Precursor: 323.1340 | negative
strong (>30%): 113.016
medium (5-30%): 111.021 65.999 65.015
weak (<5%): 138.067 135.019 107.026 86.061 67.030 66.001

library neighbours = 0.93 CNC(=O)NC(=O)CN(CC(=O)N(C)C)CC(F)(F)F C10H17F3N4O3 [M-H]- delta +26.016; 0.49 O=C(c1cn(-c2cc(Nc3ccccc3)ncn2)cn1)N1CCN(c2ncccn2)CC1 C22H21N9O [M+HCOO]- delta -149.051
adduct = [M-H]-
formula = C12H19F3N4O3
precursor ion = C12H18F3N4O3-
fragments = 65.999 C3NO-, 65.015 C3HN2-
smiles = CN(C)C(=O)CN(CC(=O)NC(=O)NC1CC1)CC(F)(F)F
instrument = Bruker timsTOF Pro 2
collision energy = 60 eV
ccs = 172.6
